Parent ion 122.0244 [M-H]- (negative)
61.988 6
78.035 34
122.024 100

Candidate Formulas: C6H5NO2 (-2.9 ppm)
Formula: C6H5NO2
Fragments: 78.035 C5H4N-
Class: Organoheterocyclic compounds > Pyridines and derivatives > Pyridinecarboxylic acids and derivatives
Np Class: Alkaloids; Nicotinic acid alkaloids; Pyridine alkaloids
Smiles: O=C(O)c1ccncc1
Name: Isonicotinic acid
Instrument: Orbitrap ID-X
Collision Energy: merged NCE 20/30/60
